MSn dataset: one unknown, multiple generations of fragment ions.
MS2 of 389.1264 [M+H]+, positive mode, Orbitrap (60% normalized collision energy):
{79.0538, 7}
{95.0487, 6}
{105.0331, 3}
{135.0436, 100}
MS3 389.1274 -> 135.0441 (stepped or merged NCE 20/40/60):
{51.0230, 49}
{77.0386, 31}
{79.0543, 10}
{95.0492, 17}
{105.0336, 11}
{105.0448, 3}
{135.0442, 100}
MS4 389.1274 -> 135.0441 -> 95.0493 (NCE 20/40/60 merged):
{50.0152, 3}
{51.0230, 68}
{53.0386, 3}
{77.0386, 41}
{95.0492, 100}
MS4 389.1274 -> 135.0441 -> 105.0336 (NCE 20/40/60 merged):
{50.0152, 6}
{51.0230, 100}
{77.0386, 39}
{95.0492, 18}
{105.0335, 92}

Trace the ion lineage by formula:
C20H22ClN2O4+ -(C12H15ClN2O2)-> C8H7O2+ -(C2O)-> C6H7O+
C20H22ClN2O4+ -(C12H15ClN2O2)-> C8H7O2+ -(CH2O)-> C7H5O+
FORMULA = C20H21ClN2O4
CLASS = Organoheterocyclic compounds / Benzodioxoles
NAME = fipexide
SMILES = O=C(COc1ccc(Cl)cc1)N1CCN(Cc2ccc3c(c2)OCO3)CC1
